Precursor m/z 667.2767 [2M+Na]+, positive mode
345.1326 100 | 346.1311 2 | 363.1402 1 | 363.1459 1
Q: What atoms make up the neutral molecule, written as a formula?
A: C18H18N4O2
Q: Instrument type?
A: Bruker timsTOF Pro 2
Q: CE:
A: 20 eV
Q: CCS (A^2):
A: 260.2
